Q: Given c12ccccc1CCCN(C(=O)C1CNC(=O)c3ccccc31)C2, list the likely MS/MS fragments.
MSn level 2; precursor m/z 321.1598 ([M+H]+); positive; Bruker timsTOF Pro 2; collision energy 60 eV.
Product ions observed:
77.039 <0.21> | 79.054 <0.16> | 89.039 <0.68> | 91.055 <1.00> | 103.054 <0.19> | 105.070 <0.88> | 115.055 <0.33> | 116.050 <0.13> | 116.062 <0.50> | 117.034 <0.11> | 128.050 <0.26> | 128.063 <0.06> | 129.070 <0.19> | 131.086 <0.46> | 134.060 <0.03> | 144.045 <0.04> | 145.029 <0.09> | 146.060 <0.07> | 228.093 <0.04> | 229.101 <0.03>
